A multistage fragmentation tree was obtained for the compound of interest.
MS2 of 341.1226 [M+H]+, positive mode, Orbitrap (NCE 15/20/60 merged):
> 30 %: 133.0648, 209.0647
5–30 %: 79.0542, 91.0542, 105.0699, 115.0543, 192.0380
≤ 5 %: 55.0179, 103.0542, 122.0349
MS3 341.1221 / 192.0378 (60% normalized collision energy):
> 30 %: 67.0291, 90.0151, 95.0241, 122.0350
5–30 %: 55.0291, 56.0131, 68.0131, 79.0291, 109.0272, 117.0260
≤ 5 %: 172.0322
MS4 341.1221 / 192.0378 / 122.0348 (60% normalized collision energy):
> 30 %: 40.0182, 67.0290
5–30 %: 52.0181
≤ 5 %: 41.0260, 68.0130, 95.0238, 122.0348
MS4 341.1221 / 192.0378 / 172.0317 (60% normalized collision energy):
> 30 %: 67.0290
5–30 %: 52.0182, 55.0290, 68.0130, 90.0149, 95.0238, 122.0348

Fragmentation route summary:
C15H16F3N4O2+, minus C9H11NO gives C6H5F3N3O+, minus CHF3 gives C5H4N3O+
C15H16F3N4O2+, minus C9H11NO gives C6H5F3N3O+, minus FH gives C6H4F2N3O+
{"formula": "C15H15F3N4O2", "smiles": "FC(F)(F)Cn1cc(NC(=O)NC2c3ccccc3CC2O)cn1"}
